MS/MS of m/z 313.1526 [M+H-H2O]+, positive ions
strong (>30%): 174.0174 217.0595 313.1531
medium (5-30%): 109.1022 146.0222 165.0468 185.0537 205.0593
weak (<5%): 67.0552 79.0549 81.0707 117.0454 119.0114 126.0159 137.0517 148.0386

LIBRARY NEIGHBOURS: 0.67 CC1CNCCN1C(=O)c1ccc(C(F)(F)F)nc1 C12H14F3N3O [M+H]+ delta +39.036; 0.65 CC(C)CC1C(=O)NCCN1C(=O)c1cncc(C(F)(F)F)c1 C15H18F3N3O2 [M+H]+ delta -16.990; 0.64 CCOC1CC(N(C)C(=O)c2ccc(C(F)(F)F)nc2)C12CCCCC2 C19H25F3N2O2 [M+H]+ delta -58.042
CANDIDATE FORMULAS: C16H21F3N2O2 (+1.1 ppm), C19H23FN2S (-2.1 ppm), C12H23N6O3P (-3.1 ppm), C14H26F3O3P (-3.9 ppm), C13H25F3N2O2S (-9.1 ppm); 46 CHNOPSFCl formulas within 10 ppm
FORMULA: C16H21F3N2O2
GROUPS: amide, alcohol, pyridine, trifluoromethyl
SMILES: CN(CC1(O)CCCCCC1)C(=O)c1ccncc1C(F)(F)F
INSTRUMENT: Bruker timsTOF Pro 2
COLLISION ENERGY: stepped 20/40/60 eV
CCS: 165.1
